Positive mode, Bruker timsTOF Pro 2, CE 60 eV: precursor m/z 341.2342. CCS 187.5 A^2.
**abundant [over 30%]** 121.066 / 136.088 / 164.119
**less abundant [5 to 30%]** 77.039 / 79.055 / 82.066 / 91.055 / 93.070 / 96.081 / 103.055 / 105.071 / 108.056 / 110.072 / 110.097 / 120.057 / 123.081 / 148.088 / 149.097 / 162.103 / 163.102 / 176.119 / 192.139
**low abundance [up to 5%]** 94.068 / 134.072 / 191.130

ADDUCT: [M+H]+
NEUTRAL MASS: 340.2263
FRAGMENTS: 164.119 C9H14N3+; 136.088 C7H10N3+; 121.066 C8H9O+
FORMULA: C20H28N4O
GROUPS: tertiary amine, benzene ring, piperidine
SMILES: CCc1cccc(OCCN2CCCC(c3nnc4n3CCC4)C2)c1
